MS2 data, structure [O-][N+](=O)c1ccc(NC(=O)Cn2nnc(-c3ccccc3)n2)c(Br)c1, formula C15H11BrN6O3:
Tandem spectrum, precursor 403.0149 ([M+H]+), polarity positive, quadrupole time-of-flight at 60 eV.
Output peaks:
M [5–30 %]: 77.038 [C6H5+],132.045,181.961 [C7H5BrN+],230.960
S [> 30 %]: 104.050,182.969 [C7H6BrN+]
CCS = 192.5
